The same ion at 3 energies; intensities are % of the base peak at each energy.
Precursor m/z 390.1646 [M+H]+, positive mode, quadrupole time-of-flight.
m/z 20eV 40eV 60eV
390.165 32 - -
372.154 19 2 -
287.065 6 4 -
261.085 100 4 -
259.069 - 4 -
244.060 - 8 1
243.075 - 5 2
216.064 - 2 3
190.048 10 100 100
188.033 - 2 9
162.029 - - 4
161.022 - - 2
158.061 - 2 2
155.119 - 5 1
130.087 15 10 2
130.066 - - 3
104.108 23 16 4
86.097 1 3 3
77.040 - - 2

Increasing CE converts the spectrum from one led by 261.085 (C11H12F3N2O2+) to one led by 190.048 (C8H7F3NO+).
What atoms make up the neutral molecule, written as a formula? C17H22F3N3O4. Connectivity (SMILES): CCC(CO)N(C)C(=O)NC1CCN(c2cccc(OC(F)(F)F)c2)C1=O.
